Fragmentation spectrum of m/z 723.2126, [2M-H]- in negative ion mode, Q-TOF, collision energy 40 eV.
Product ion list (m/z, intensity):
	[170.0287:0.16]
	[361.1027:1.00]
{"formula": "C18H19FN2O3S", "fragments": "361.1027 C18H18FN2O3S-; 170.0287 C7H8NO2S-", "smiles": "NS(=O)(=O)c1ccc(CC(=O)NC2CCCc3ccc(F)cc32)cc1"}
